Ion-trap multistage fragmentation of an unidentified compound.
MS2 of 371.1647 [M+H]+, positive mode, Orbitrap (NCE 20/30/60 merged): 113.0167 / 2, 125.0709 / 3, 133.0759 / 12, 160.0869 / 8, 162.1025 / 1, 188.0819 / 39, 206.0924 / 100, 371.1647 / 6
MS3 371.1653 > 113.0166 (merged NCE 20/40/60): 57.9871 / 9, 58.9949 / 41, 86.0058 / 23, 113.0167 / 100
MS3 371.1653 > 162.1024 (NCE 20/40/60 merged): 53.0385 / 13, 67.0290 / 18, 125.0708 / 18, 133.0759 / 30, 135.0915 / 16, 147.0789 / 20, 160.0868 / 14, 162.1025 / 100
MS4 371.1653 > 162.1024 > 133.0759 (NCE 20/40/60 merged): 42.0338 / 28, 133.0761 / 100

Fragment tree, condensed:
C18H23N6OS+ -(C14H18N4O)-> C4H5N2S+
C18H23N6OS+ -(C9H11N3OS)-> C9H12N3+ -(CH3N)-> C8H9N2+
What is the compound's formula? C18H22N6OS
Give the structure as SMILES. Cc1cc(C)n2nc(C)c(C(=O)NC3CCN(c4nccs4)CC3)c2n1
